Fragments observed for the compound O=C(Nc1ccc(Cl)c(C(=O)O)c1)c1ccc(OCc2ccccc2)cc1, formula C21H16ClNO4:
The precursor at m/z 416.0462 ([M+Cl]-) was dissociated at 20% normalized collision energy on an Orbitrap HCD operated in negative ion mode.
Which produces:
Mass,int,annotation
230.0364,80,
300.1013,46,C20H14NO2-
336.0786,927,C20H15ClNO2-
380.0685,999,C21H15ClNO4-
